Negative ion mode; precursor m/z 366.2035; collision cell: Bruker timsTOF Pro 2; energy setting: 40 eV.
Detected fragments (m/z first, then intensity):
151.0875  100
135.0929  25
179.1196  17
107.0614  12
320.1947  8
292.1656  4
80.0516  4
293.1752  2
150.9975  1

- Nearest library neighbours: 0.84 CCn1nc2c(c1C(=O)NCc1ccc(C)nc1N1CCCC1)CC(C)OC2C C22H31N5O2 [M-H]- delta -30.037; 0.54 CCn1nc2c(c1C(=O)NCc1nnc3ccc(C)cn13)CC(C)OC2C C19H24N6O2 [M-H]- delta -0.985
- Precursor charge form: [M+HCOO]-
- Neutral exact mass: 321.2052
- Formula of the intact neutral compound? C17H27N3O3
- Calculate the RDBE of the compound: 6
- Output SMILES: c1(C(=O)NCCC2CC(O)C2)c2c(nn1CC)C(C)OC(C)C2
